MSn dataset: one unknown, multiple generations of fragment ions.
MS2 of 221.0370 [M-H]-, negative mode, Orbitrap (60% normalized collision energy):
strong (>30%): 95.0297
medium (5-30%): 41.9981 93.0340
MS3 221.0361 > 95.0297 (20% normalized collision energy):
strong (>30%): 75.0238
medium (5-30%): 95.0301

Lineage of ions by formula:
C10H6FN2O3- -(C4H2N2O3)-> C6H4F-
What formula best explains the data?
C10H7FN2O3
Structure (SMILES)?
O=C(O)c1nn(-c2ccc(F)cc2)cc1O
